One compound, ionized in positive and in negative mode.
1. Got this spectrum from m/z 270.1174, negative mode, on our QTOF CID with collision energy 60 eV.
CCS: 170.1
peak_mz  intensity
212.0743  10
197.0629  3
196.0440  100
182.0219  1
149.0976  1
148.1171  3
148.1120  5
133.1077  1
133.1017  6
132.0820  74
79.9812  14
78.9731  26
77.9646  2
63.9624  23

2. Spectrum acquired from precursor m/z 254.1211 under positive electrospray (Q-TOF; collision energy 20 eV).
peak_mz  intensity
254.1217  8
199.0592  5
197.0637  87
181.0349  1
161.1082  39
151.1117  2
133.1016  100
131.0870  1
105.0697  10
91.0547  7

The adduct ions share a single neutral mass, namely 271.1247 from 270.1174 as [M-H]-, 271.1244 from 254.1211 as [M+H-H2O]+.
Predicted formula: C13H21NO3S
Peak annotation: from the [M-H]- precursor, 212.0743 C10H14NO2S-, 196.0440 C9H10NO2S-, 79.9812 H2NO2S-, 78.9731 HNO2S-, 63.9624 O2S-
Structure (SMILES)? CC(C)(C)c1ccc(S(=O)(=O)NCC(C)O)cc1
